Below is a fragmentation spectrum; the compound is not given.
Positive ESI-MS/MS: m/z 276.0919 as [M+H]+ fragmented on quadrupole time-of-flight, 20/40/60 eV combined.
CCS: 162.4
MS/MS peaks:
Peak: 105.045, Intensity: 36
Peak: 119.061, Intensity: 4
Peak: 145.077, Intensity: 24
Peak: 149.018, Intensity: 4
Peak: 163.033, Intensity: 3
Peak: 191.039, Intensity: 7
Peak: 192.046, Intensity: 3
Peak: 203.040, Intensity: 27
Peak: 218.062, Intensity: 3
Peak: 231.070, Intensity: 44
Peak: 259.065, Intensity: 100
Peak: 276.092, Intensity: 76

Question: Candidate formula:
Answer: C12H13N5OS
Question: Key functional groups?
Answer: amide, thioether, pyridine
Question: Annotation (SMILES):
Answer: C=CCn1c(SCC(N)=O)nnc1-c1ccncc1
